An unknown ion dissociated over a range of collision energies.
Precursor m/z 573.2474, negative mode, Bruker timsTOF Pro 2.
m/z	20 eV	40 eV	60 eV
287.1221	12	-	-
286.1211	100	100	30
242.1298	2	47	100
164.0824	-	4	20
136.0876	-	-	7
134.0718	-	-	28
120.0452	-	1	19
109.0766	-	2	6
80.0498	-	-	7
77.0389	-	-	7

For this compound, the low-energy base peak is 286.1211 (C15H16N3O3-) and the high-energy base peak is 242.1298 (C14H16N3O-).
{"adduct": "[2M-H]-", "fragments": "286.1211 C15H16N3O3-; 242.1298 C14H16N3O-; 164.0824 C8H10N3O-; 134.0718 C7H8N3-; 120.0452 C7H6NO-", "formula": "C15H17N3O3", "name": "3-{[3-(1-methyl-1H-pyrazol-4-yl)propyl]carbamoyl}benzoic acid", "smiles": "Cn1cc(CCCNC(=O)c2cccc(C(=O)O)c2)cn1"}
